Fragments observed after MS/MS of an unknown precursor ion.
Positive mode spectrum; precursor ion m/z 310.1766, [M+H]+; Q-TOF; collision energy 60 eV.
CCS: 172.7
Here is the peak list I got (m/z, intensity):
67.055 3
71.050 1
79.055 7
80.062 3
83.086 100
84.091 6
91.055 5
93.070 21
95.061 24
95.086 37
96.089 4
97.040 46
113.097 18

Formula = C15H23N3O4
Smiles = C1C(OCc2nc(C)no2)CN1C(=O)C1OCCC1C(C)C
